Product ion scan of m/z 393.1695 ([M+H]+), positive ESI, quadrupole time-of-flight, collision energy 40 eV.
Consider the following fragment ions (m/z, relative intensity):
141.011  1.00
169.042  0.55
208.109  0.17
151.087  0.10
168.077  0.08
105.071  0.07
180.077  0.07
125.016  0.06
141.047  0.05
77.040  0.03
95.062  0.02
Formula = C19H25ClN4O3
Smiles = CCOc1c(Cl)cccc1CNC1CCN(c2cc(=O)n(C)c(=O)n2C)C1
